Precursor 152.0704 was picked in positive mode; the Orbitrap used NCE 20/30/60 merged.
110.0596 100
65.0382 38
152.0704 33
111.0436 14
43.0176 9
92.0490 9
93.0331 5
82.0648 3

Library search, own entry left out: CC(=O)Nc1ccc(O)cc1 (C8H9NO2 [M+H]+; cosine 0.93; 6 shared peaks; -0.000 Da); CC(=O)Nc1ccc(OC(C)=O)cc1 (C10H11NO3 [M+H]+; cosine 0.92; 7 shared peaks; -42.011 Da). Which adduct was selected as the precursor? [M+H]+. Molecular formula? C8H9NO2. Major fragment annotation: 110.0596 C6H8NO+; 93.0331 C6H5O+; 92.0490 C6H6N+; 65.0382 C5H5+; 43.0176 C2H3O+. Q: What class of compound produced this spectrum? Benzenoids > Benzene and substituted derivatives. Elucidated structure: c1(NC(C)=O)cccc(O)c1. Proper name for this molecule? 3-Acetamidophenol. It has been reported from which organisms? Nicotiana tabacum.
